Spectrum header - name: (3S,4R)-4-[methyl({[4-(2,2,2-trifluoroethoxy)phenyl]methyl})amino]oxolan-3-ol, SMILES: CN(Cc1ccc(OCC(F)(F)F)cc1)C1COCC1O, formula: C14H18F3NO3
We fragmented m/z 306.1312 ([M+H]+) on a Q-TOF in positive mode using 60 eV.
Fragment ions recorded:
77.039 20.9;
78.047 43.7;
83.011 11.3;
90.047 2.8;
91.055 5.3;
106.042 10.6;
107.049 100.0;
109.046 2.7;
189.053 97.2
Collision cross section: 169.9
